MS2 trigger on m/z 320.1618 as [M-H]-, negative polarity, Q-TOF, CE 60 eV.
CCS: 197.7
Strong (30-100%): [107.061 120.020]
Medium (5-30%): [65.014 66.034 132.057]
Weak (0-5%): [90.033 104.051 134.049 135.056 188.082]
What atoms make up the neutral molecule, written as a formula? C16H23N3O4
Can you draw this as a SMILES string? C1(c2cc(C(=O)NC3(C(=O)O)CC(OCC)C3(C)C)n[nH]2)CC1
